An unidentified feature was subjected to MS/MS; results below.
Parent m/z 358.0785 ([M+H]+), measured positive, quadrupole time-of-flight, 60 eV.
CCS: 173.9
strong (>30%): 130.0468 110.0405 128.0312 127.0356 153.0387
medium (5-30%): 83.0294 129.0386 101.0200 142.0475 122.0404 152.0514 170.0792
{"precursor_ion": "C13H14F2N5O3S+", "fragments": "142.0475 C7H6F2N+, 130.0468 C6H6F2N+, 128.0312 C6H4F2N+, 122.0404 C7H5FN+, 110.0405 C6H5FN+", "formula": "C13H13F2N5O3S", "rdbe": "9", "groups": "amide, benzene ring, aryl fluoride", "name": "2-[(1-cyclopropyl-1H-1,2,3,4-tetrazol-5-yl)methanesulfonyl]-N-(2,4-difluorophenyl)acetamide", "smiles": "O=C(CS(=O)(=O)Cc1nnnn1C1CC1)Nc1ccc(F)cc1F"}
